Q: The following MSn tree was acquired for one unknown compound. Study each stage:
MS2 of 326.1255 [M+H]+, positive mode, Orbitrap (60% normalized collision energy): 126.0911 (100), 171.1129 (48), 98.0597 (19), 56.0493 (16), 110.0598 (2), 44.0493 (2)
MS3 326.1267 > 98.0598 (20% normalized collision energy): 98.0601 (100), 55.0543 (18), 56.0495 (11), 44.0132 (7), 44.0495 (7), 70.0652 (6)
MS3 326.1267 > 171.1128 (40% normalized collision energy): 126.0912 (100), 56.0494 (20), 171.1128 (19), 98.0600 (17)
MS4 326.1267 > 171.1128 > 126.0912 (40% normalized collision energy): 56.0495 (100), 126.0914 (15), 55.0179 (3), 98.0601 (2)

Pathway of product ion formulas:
C15H21ClN3O3+ -(C10H13ClN2O2)-> C5H8NO+
C15H21ClN3O3+ -(C7H6ClNO)-> C8H15N2O2+ -(CH3NO)-> C7H12NO+
formula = C15H20ClN3O3
smiles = CC(C(=O)Nc1ccccc1Cl)N1CCC(O)(C(N)=O)CC1
